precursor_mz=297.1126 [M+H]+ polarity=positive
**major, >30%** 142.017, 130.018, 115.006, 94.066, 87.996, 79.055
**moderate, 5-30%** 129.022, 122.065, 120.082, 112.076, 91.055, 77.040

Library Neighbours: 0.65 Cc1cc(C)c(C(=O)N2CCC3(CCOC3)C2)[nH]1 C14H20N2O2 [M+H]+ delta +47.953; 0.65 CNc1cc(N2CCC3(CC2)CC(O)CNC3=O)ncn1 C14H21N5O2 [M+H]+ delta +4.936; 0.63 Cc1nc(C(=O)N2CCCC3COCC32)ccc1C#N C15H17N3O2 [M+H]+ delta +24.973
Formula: C13H17ClN4O2
Precursor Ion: C13H18ClN4O2+
Fragments: 142.017 C5H5ClN3+, 130.018 C4H5ClN3+, 115.006 C4H4ClN2+, 94.066 C6H8N+, 79.055 C6H7+
Groups: lactam; alcohol; piperidine; pyrimidine; aryl chloride
Smiles: O=C1NCC(O)CC12CCN(c1ncncc1Cl)CC2
Instrument: Bruker timsTOF Pro 2
Collision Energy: 60 eV
Ccs: 164.3
